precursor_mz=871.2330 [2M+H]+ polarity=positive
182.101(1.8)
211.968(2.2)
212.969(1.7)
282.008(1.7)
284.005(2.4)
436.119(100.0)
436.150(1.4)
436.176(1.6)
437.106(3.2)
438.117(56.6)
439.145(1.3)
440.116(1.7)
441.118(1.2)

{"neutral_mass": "435.1116", "formula": "C21H23Cl2N3O3", "smiles": "CCCc1onc(-c2c(Cl)cccc2Cl)c1C(=O)N1CCC2(CC1)CNC(=O)C2", "instrument": "Bruker timsTOF Pro 2", "collision_energy": "stepped 20/40/60 eV", "ccs": "276.9"}
